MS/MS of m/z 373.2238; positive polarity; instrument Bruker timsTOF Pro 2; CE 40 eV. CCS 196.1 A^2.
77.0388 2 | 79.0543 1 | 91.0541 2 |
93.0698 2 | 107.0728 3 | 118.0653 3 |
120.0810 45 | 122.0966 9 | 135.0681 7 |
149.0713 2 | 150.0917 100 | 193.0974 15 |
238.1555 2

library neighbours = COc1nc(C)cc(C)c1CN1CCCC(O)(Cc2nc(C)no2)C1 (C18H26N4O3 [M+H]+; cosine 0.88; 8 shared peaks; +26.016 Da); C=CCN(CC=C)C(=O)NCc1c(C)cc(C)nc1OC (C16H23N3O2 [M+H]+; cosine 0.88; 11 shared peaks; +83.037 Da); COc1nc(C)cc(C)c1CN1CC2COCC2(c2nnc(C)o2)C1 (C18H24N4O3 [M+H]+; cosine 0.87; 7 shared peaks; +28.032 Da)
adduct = [M+H]+
neutral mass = 372.2161
formula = C20H28N4O3
fragments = 193.0974 C10H13N2O2+, 150.0917 C9H12NO+, 122.0966 C8H12N+, 120.0810 C8H10N+, 118.0653 C8H8N+
rdbe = 9
smiles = COc1nc(C)cc(C)c1CN(C)C(=O)c1nn(C)c2c1CC(C)OC2C
